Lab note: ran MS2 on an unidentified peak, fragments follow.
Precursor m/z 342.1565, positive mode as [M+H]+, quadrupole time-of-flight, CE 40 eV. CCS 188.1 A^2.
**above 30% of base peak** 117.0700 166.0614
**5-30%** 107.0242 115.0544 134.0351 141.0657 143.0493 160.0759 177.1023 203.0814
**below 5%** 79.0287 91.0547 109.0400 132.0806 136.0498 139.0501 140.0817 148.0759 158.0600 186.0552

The [M+H]+ assignment implies a neutral mass of 342.1565 - 1.0073 = 341.1492 Da.
Accurate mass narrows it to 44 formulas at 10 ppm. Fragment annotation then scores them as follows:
C17H19N5O3 +1.3 ppm, 100%
C14H20FN5O4 -2.1 ppm, 99%
C12H20ClN9O +3.8 ppm, 100%
C11H20N9O2P +4.3 ppm, 100%
C15H18F3N5O +8.4 ppm, 100%
Tied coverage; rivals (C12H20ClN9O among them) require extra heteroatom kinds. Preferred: C17H19N5O3, +1.3 ppm, RDBE 11.
Fragment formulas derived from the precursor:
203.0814 C11H11N2O2+, loss of C6H9N3O
177.1023 C10H13N2O+, loss of C7H7N3O2
166.0614 C7H8N3O2+, loss of C10H12N2O
160.0759 C10H10NO+, loss of C7H10N4O2
143.0493 C10H7O+, loss of C7H13N5O2
134.0351 C6H4N3O+, loss of C11H16N2O2
117.0700 C9H9+, loss of C8H11N5O3
115.0544 C9H7+, loss of C8H13N5O3
107.0242 C5H3N2O+, loss of C12H17N3O2
Bond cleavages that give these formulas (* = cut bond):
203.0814 *C(=O)N1CCc2c(cccc2C(N)=O)C1
177.1023 *N1CCc2c(cccc2C(N)=O)C1
166.0614 *C(=O)Nc1cc(COC)ncn1
134.0351 *Cc1cc(NC(*)=O)ncn1
The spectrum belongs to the C17H19N5O3 compound COCc1cc(NC(=O)N2CCc3c(cccc3C(N)=O)C2)ncn1.
